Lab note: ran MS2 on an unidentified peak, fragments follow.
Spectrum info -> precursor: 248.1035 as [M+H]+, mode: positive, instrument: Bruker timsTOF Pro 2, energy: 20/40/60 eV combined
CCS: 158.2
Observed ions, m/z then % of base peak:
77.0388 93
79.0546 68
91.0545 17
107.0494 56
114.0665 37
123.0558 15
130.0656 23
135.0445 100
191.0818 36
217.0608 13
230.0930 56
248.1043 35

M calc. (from [M+H]+): 248.1035 - 1.0073 = 247.0962 Da
A 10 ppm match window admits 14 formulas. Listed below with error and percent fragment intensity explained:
C12H13N3O3 +2.2 ppm, 100%
C9H14FN3O4 -2.5 ppm, 76%
C7H14ClN7O +5.6 ppm, 96%
C12H13N3O3 accounts for the largest share of fragment intensity and is selected (+2.2 ppm, RDBE 8).
What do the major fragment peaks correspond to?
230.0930 C12H12N3O2+, loss of water (H2O)
114.0665 C4H8N3O+, loss of C8H6O2
107.0494 C7H7O+, loss of C5H7N3O2
79.0546 C6H7+, loss of C6H7N3O3
77.0388 C6H5+, loss of C6H9N3O3
Substructures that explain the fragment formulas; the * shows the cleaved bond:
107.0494 *C1CC1c1ccco1
These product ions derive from n1oc(C2CC2c2ccco2)nc1CC(=O)NC, molecular formula C12H13N3O3.
